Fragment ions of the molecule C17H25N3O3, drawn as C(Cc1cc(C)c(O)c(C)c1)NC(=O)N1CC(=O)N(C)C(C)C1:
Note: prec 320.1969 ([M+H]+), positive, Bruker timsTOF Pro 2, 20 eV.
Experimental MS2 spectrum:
strong (>30%): 129.103 [C6H13N2O+] 149.097 [C10H13O+]
medium (5-30%): 101.107 [C5H13N2+] 127.087 [C6H11N2O+] 320.197 [C17H26N3O3+]
weak (<5%): 72.081 [C4H10N+] 192.102 [C11H14NO2+]
Collision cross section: 176.7
